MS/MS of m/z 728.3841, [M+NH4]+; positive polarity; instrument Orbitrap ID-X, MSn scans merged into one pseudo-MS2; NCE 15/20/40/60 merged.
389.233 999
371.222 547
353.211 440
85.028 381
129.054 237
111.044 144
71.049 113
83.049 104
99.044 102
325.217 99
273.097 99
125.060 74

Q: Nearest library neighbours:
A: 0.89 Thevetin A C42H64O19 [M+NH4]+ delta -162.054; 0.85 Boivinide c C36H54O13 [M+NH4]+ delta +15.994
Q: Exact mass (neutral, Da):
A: 710.3514
Q: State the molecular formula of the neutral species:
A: C36H54O14
Q: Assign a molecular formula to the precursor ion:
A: C36H58NO14+
Q: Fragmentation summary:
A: 389.233 C23H33O5+; 371.222 C23H31O4+; 353.211 C23H29O3+
Q: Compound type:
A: Steroids and steroid derivatives / Steroid lactones
Q: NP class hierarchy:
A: Terpenoids > Steroids > Cardenolides
Q: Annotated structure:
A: COC1C(O)C(OC2CCC3(C=O)C(CCC4C3CCC3(C)C(C5=CC(=O)OC5)CCC43O)C2)OC(C)C1OC1OC(CO)C(O)C(O)C1O
Q: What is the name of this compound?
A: Boivinide A
